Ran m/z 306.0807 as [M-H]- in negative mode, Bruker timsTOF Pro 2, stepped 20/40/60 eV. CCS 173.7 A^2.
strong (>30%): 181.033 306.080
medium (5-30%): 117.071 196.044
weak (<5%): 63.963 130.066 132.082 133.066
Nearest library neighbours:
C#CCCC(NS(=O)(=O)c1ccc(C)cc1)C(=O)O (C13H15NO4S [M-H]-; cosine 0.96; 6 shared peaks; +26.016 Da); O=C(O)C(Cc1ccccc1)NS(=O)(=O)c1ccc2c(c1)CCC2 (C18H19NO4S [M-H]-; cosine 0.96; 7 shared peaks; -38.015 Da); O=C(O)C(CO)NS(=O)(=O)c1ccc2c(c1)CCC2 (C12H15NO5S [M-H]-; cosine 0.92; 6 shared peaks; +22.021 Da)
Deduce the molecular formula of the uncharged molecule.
C15H17NO4S
Give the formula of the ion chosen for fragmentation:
C15H16NO4S-
Q: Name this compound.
(2S)-2-(2,3-dihydro-1H-indene-5-sulfonamido)hex-5-ynoic acid
SMILES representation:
C(#C)CCC(NS(=O)(=O)c1ccc2c(c1)CCC2)C(=O)O
